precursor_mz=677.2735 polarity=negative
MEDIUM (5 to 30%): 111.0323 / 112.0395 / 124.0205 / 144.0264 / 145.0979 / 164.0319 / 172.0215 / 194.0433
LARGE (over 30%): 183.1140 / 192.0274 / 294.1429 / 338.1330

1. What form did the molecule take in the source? [2M-H]-
2. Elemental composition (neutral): C13H20F3N3O4
3. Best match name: 2-{N-[2-(dimethylamino)ethyl]-1-[5-oxo-1-(2,2,2-trifluoroethyl)pyrrolidin-3-yl]formamido}acetic acid
4. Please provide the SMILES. CN(C)CCN(CC(=O)O)C(=O)C1CC(=O)N(CC(F)(F)F)C1
5. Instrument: Bruker timsTOF Pro 2
6. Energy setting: 60 eV
7. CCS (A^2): 248.7
